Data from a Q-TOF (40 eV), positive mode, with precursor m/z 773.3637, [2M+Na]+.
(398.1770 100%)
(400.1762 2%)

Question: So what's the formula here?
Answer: C21H29NO3S
Question: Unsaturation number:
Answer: 8
